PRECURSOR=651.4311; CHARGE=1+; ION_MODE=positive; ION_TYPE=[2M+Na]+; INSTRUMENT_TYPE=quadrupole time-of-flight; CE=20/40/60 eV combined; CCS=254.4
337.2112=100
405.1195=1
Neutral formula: C17H26N6. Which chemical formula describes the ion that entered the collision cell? C34H52N12Na+. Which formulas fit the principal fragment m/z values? 337.2112 C17H26N6Na+.
